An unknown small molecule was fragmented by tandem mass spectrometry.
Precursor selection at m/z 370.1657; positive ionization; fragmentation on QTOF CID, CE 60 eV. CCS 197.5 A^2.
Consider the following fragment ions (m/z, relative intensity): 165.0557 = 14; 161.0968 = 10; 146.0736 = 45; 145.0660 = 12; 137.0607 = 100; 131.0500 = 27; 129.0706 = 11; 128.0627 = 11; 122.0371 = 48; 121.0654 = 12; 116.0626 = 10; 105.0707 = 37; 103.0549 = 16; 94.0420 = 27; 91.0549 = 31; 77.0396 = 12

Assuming [M+H]+, what neutral mass results? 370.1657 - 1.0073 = 369.1584 Da.
Filtering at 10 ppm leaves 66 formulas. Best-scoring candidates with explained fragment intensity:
C14H23N7O3S +0.3 ppm, 100%
C18H24FNO6 -0.9 ppm, 100%
C21H23NO5 +2.2 ppm, 100%
C16H24ClN5O3 +4.5 ppm, 100%
C15H24N5O4P +5.0 ppm, 100%
Parsimony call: C21H23NO5 (+2.2 ppm, RDBE 11) beats C14H23N7O3S, which covers the fragments equally but needs more heteroatom kinds.
Product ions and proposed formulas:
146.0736 C10H10O+, loss of C11H14NO4
137.0607 C8H9O2+, loss of C13H15NO3
131.0500 C9H7O+, loss of C12H17NO4
122.0371 C7H6O2+, loss of C14H18NO3
105.0707 C8H9+, loss of C13H15NO5
94.0420 C6H6O+, loss of C15H18NO4
91.0549 C7H7+, loss of C14H17NO5; benzyl/tropylium
Identity: 2-methoxy-4-({[1-(3-methoxy-4-methylphenyl)cyclopropyl]formamido}methyl)benzoic acid, C21H23NO5, structure COc1cc(C2(C(=O)NCc3ccc(C(=O)O)c(OC)c3)CC2)ccc1C.
